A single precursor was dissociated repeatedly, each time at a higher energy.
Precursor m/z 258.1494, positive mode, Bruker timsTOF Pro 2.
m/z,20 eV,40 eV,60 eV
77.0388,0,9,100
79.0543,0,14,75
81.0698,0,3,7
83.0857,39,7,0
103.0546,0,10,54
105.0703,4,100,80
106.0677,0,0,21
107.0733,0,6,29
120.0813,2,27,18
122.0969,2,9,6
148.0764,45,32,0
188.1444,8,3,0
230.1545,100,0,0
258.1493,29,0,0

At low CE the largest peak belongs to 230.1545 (C15H20NO+); by high CE, 77.0388 (C6H5+) is largest.
Adduct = [M+H-H2O]+
Fragments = 230.1545 C15H20NO+, 148.0764 C9H10NO+, 120.0813 C8H10N+, 107.0733 C7H9N+, 105.0703 C8H9+, 103.0546 C8H7+, 83.0857 C6H11+, 79.0543 C6H7+
Formula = C16H21NO3
Name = 1-{[(2,3-dimethylphenyl)carbamoyl]methyl}cyclopentane-1-carboxylic acid
Smiles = Cc1cccc(NC(=O)CC2(C(=O)O)CCCC2)c1C
